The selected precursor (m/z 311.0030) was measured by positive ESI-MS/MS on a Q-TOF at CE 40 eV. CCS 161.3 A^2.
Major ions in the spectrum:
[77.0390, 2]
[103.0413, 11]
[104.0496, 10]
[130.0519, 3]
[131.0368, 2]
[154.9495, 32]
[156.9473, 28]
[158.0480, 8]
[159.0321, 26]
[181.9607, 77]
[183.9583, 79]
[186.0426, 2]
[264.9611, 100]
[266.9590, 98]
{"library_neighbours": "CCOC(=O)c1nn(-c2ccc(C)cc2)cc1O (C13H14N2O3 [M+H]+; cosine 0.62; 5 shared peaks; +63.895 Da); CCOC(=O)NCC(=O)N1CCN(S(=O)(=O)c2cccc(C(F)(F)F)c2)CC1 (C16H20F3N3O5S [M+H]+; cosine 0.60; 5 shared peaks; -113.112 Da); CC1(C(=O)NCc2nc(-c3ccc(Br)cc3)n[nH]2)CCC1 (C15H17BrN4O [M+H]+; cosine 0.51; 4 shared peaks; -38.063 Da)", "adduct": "[M+H]+", "neutral_mass": "309.9953", "formula": "C12H11BrN2O3", "smiles": "C(C)OC(=O)c1nn(-c2ccc(Br)cc2)cc1O"}
